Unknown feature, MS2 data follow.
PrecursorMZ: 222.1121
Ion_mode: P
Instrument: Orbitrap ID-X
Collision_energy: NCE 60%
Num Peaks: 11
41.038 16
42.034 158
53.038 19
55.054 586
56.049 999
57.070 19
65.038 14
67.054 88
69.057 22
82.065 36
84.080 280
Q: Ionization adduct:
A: [M+H]+
Q: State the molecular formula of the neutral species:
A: C12H15NO3
Q: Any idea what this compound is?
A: 4-(4-piperidinyloxy)benzoic acid
Q: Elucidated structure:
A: O=C(O)c1ccc(OC2CCNCC2)cc1
